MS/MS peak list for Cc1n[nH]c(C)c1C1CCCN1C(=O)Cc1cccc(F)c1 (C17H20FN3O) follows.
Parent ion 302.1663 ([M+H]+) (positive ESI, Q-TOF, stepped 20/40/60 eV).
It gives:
70.0652 -> 100, 93.0577 -> 4, 97.0765 -> 6, 109.0453 -> 33, 109.0771 -> 4, 149.1078 -> 12, 206.0982 -> 18, 302.1671 -> 79
